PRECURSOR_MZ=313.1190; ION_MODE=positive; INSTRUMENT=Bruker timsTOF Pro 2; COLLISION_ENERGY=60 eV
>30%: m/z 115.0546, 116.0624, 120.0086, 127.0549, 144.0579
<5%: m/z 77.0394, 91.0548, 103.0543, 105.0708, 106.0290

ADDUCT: [M+H]+
NEUTRAL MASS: 312.1110
FORMULA: C17H16N2O4
FRAGMENTS: 144.0579 C10H8O+, 127.0549 C10H7+, 120.0086 C6H2NO2+, 116.0624 C9H8+, 115.0546 C9H7+
GROUPS: amide, alcohol, methoxy, nitrile, benzene ring, pyrrolidine, furan
SMILES: COc1cccc(C2CC(O)CN2C(=O)c2ccc(C#N)o2)c1
